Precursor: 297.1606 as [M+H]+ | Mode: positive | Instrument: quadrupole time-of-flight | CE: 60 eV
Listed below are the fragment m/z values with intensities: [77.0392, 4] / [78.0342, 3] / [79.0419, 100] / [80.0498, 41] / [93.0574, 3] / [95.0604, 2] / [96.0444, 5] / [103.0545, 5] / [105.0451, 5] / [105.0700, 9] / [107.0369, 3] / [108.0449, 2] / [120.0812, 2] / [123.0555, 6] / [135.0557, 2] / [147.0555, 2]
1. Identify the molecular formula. C18H20N2O2
2. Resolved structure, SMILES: O=C(c1ccncc1)N(CCc1ccccc1)C1CCOC1
